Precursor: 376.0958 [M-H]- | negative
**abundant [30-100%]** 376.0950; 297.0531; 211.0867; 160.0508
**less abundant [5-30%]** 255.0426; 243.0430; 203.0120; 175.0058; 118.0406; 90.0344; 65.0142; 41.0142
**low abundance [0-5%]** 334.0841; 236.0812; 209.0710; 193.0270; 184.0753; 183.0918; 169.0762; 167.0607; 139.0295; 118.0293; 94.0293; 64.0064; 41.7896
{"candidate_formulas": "C11H24ClN3O7S (+1.9 ppm), C20H16ClN5O (-3.3 ppm), C19H21FNO2PS (+4.3 ppm); 63 CHNOPSFCl formulas within 5 ppm", "formula": "C20H16ClN5O", "precursor_ion": "C20H15ClN5O-", "smiles": "O=C1CCCC2=C1C(c1ccccc1Cl)N1NC(c3ccncc3)=NC1=N2", "instrument": "Orbitrap ID-X, MSn scans merged into one pseudo-MS2", "collision_energy": "NCE 20/40/45/60 merged"}
